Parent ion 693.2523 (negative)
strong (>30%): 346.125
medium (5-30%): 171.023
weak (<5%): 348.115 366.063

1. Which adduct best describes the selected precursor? [2M-H]-
2. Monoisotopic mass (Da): 347.1304
3. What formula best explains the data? C17H21N3O3S
4. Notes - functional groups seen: amide; aniline nitrogen; sulfonamide; benzene ring
5. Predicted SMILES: Cc1ccc(C)c(NC(C)C(=O)Nc2cccc(S(N)(=O)=O)c2)c1
6. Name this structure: 2-[(2,5-dimethylphenyl)amino]-N-(3-sulfamoylphenyl)propanamide
7. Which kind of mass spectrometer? Bruker timsTOF Pro 2
8. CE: 20/40/60 eV combined
9. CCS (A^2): 253.7
